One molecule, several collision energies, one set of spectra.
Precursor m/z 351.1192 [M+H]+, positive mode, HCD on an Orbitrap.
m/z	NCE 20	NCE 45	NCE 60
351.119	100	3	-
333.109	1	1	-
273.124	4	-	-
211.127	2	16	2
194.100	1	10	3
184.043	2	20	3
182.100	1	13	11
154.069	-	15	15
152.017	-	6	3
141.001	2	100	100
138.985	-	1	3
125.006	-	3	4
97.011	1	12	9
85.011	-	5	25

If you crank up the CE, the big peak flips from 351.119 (C17H23N2O2S2+) to 141.001 (C6H5O2S+).
{"fragments": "211.127 C11H19N2S+; 194.100 C11H16NS+; 184.043 C8H10NO2S+; 182.100 C10H16NS+; 154.069 C8H12NS+; 141.001 C6H5O2S+; 97.011 C5H5S+; 85.011 C4H5S+", "formula": "C17H22N2O2S2", "smiles": "CC(C)c1csc(C2CCCN(Cc3ccsc3C(=O)O)C2)n1", "name": "3-({3-[4-(propan-2-yl)-1,3-thiazol-2-yl]piperidin-1-yl}methyl)thiophene-2-carboxylic acid"}
